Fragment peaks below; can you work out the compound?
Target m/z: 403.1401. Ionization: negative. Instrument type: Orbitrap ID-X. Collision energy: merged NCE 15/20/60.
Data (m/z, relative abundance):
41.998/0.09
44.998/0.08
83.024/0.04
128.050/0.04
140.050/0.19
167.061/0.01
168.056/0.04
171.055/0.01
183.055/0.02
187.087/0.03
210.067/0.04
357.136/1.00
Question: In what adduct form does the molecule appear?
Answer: [M+HCOO]-
Question: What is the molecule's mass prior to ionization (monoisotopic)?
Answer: 358.1430
Question: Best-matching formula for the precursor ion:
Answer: C22H19N4O4-
Question: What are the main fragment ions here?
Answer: 357.136 C21H17N4O2-, 210.067 C12H8N3O-, 168.056 C10H6N3-, 128.050 C9H6N-, 83.024 C3H3N2O-, 41.998 CNO-
Question: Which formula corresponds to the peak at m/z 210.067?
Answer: C12H8N3O-
Question: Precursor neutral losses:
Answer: CH2O2 (formic acid from the adduct) to 357.136
Question: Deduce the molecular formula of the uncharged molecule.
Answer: C21H18N4O2
Question: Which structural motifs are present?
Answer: amide; benzene ring; pyridine
Question: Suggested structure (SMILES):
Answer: O=C(Cc1nnc(-c2ccc3ncccc3c2)o1)NCCc1ccccc1
